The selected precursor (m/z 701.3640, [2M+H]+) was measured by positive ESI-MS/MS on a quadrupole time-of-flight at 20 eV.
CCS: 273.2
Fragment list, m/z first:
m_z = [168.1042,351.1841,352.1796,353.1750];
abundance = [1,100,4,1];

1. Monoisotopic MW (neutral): 350.1776
2. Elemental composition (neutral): C17H26N4O2S
3. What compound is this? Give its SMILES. O=C(CN1CCCCCCC1=O)Nc1ncc(C2CCNCC2)s1
4. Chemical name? 2-(2-oxoazocan-1-yl)-N-[5-(piperidin-4-yl)-1,3-thiazol-2-yl]acetamide
